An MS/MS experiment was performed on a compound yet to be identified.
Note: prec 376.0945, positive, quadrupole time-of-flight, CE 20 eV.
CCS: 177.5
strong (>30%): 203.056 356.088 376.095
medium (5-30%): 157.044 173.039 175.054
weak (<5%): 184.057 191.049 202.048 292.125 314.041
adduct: [M+H]+
formula: C15H16F3N3O3S
smiles: CC(C)n1cnc(S(=O)(=O)N2CCOc3ccc(C(F)(F)F)cc32)c1
